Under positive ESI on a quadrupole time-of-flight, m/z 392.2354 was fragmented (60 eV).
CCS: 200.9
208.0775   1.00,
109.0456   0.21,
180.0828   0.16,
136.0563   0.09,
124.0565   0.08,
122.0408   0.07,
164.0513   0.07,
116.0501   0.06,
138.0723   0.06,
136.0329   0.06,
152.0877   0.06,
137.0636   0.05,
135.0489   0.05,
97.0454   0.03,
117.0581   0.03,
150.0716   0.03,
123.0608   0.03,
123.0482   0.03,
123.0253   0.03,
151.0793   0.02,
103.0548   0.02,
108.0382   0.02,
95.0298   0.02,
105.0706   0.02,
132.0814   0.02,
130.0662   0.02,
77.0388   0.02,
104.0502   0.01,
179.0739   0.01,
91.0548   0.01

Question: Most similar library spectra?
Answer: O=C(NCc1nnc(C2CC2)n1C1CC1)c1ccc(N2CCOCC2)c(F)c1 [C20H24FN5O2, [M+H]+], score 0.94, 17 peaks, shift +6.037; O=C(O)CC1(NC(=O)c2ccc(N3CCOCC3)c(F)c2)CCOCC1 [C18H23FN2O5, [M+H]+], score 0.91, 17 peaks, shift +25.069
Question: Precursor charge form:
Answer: [M+H]+
Question: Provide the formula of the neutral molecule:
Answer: C21H30FN3O3
Question: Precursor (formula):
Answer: C21H31FN3O3+
Question: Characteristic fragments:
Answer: 109.0456 = fluorobenzyl
Question: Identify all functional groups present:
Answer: amide; aniline nitrogen; benzene ring; piperidine; morpholine; aryl fluoride
Question: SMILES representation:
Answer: CC(C)N(C)C(=O)C1CCN(C(=O)c2ccc(N3CCOCC3)c(F)c2)CC1
Question: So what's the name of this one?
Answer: 1-[3-fluoro-4-(morpholin-4-yl)benzoyl]-N-methyl-N-(propan-2-yl)piperidine-4-carboxamide
